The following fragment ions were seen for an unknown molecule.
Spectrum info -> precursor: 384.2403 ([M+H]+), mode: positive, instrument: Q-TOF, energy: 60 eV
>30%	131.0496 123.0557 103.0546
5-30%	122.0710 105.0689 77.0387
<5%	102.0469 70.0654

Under [M+H]+, neutral M equals 384.2403 - 1.0073 = 383.2330 Da.
Elemental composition C21H29N5O2 (+2.3 ppm, RDBE 10), picked from 35 formulas within 10 ppm.
MS2 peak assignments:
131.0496 C9H7O+, loss of C12H23N5O
123.0557 C6H7N2O+, loss of C15H23N3O
122.0710 C6H8N3+, loss of C15H22N2O2
105.0689 C8H9+, loss of C13H21N5O2
103.0546 C8H7+, loss of C13H23N5O2
102.0469 C8H6+, loss of C13H24N5O2
77.0387 C6H5+, loss of C15H25N5O2; phenyl
Match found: C21H29N5O2 / c1c(CC)n[nH]c1C(=O)NC1CCN(C(=O)c2ccc(CCN(C)C)cc2)C1
